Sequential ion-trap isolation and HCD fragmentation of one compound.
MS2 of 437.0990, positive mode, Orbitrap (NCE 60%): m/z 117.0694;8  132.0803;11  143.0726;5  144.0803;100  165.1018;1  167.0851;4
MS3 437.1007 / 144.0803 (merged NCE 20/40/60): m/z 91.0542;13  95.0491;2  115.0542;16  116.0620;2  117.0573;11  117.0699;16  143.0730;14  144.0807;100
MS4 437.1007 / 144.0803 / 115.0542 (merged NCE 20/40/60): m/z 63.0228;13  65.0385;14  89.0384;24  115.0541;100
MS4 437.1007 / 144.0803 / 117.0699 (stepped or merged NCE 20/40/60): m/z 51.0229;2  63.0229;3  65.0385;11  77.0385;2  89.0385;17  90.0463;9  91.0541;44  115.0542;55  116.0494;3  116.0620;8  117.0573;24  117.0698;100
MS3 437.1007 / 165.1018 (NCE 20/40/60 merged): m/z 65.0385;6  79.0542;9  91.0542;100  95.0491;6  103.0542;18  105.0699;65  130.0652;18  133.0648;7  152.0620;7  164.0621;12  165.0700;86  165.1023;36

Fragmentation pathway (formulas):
C20H22FN2O4S2+, minus C10H12FNO4S2 gives C10H10N+, minus CH3N gives C9H7+
C20H22FN2O4S2+, minus C10H12FNO4S2 gives C10H10N+, minus CHN gives C9H9+
1. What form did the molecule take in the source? [M+H]+
2. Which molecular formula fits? C20H21FN2O4S2
3. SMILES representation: O=S1(=O)CC(NCCc2c[nH]c3ccccc23)C(S(=O)(=O)c2ccc(F)cc2)C1
